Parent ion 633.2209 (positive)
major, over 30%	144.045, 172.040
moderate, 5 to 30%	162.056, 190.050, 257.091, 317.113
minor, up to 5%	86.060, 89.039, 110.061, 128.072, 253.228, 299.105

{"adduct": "[2M+H]+", "neutral_mass": "316.1059", "formula": "C16H16N2O5", "fragments": "317.113 C16H17N2O5+; 172.040 C10H6NO2+; 144.045 C9H6NO+", "groups": "carboxylic acid, amide, benzene ring, pyridine, morpholine", "smiles": "O=C(O)CC1CN(C(=O)c2cc3ccccc3c(=O)[nH]2)CCO1", "name": "2-[4-(1-oxo-1,2-dihydroisoquinoline-3-carbonyl)morpholin-2-yl]acetic acid", "instrument": "Bruker timsTOF Pro 2", "collision_energy": "60 eV", "ccs": "244.5"}
